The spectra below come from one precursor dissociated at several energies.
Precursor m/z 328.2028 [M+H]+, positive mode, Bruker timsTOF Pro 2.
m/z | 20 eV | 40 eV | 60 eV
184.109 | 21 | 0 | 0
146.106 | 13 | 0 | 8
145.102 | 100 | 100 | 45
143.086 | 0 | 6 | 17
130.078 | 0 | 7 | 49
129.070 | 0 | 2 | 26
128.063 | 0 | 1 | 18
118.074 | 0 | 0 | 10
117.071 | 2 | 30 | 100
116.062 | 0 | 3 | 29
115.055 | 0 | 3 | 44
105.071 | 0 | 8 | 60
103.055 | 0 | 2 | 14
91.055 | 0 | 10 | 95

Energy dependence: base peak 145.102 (C11H13+) at low CE -> 117.071 (C9H9+) at high CE.
Product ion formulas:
184.109 C8H14N3O2+; 145.102 C11H13+; 143.086 C11H11+; 130.078 C10H10+; 129.070 C10H9+; 128.063 C10H8+; 117.071 C9H9+; 116.062 C9H8+
What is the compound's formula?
C19H25N3O2
Proposed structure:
CC(C)c1noc(CCC(=O)NC2CCCCc3ccccc32)n1
